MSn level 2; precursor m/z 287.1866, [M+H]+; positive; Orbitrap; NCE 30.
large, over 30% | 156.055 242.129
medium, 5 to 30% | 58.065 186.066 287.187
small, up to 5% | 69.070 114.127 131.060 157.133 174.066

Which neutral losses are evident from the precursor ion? C2H7N (dimethylamine or ethylamine) to 242.129. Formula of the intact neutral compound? C16H22N4O. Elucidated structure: CC(C)C(CN(C)C)NC(=O)c1nncc2ccccc12.
